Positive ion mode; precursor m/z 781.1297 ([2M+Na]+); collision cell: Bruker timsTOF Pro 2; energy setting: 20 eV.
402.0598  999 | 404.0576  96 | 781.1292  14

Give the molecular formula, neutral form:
C18H13ClF3N3O
